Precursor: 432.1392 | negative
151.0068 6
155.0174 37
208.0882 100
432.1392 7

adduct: [M-H]-
neutral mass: 433.1460
formula: C24H23N3O3S
rdbe: 15
smiles: Cc1ccc(S(=O)(=O)CCCC(=O)Nc2ccccc2-c2nc3ccccc3[nH]2)cc1
instrument: Orbitrap ID-X
collision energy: 30% (normalized)
